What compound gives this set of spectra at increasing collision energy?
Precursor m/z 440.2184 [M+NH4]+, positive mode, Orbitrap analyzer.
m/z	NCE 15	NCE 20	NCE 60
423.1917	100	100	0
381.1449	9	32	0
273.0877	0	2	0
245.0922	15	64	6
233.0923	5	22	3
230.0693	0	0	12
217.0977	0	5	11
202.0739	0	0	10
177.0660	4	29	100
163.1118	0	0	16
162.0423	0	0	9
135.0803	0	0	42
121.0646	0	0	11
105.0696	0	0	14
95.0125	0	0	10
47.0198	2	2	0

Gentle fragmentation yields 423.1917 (C24H27N2O5+) as the main ion, while stronger fragmentation makes 177.0660 (C9H9N2O2+) the main ion.
formula: C24H26N2O5
smiles: O=C(COc1cc(C)ccc1C(C)C)Nc1cc(NC(=O)c2ccco2)ccc1OC
name: N-(3-{[(2-isopropyl-5-methylphenoxy)acetyl]amino}-4-methoxyphenyl)-2-furamide
